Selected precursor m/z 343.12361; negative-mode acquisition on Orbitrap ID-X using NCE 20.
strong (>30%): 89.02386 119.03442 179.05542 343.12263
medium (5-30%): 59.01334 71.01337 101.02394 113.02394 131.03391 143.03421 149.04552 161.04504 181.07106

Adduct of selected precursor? [M-H]-
Which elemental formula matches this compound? C12H24O11
What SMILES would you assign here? C(O)(C(O)CO)C(OC1OC(CO)C(O)C(O)C1O)C(O)CO
